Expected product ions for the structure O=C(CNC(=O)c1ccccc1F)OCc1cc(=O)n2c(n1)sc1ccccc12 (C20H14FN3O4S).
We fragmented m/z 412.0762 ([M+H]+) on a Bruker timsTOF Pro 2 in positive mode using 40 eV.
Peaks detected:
dominant (over 30%): [123.0245]
intermediate (5 to 30%): [152.0511; 215.0273; 233.0383]
minor (up to 5%): [95.0293]
CCS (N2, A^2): 188.6
